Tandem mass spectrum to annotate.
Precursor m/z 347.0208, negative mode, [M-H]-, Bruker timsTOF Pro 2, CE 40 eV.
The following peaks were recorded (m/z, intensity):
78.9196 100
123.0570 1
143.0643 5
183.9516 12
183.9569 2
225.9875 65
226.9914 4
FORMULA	C13H15BrF2N2O2
GROUPS	urea; benzene ring; aryl bromide
SMILES	CC(F)(F)CNC(=O)N1CCOc2cc(Br)ccc2C1
